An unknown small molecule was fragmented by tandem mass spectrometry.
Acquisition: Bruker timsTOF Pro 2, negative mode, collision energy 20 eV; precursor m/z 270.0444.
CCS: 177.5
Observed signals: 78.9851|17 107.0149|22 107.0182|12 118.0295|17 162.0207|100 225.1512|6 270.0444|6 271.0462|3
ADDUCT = [M-H]-
NEUTRAL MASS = 271.0514
FORMULA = C11H13NO5S
RDBE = 6
SMILES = CC(C(=O)Nc1cccc(C(=O)O)c1)S(C)(=O)=O
